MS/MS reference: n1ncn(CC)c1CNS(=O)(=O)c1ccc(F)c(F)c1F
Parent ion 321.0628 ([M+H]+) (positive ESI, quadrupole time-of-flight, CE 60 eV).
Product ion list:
MZ	70.041	81.014	82.040	96.057	97.052	98.072	110.072	119.011	131.011	147.006	159.017	194.974
rel_int	58	38	25	3	49	6	17	27	100	48	27	6
ion	C2H4N3+	-	C3H4N3+	-	-	C4H8N3+	-	-	C6H2F3+	-	-	C6H2F3O2S+
